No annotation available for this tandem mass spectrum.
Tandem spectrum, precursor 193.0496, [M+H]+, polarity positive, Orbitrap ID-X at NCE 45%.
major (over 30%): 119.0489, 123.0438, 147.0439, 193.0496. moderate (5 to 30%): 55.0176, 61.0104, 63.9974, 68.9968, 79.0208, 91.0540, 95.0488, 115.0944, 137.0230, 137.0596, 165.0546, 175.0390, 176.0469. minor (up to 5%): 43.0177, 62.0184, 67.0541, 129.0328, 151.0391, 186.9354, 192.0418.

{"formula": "C10H8O4", "name": "1,3,6,8-Tetrahydroxynaphthalene", "smiles": "Oc1cc(O)c2c(O)cc(O)cc2c1", "reported_from": "Aspergillus fumigatus, Aspergillus flavus"}
